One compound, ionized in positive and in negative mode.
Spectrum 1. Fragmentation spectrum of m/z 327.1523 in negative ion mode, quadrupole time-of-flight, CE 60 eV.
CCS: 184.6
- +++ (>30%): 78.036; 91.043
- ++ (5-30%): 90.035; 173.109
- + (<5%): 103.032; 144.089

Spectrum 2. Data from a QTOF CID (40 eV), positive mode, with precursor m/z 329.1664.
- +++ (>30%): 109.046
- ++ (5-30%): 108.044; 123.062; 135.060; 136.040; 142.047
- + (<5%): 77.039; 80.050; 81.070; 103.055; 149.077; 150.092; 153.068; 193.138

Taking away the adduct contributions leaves 328.1596 from 327.1523 as [M-H]-; 328.1591 from 329.1664 as [M+H]+.
{"formula": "C19H21FN2O2", "fragments": "from the [M+H]+ precursor, 136.040 C7H6NO2+, 135.060 C9H8F+, 123.062 C8H8F+, 109.046 C7H6F+, 108.044 C6H6NO+", "smiles": "CC1(Cc2ccc(F)cc2)CCCN1Cc1cncc(C(=O)O)c1"}
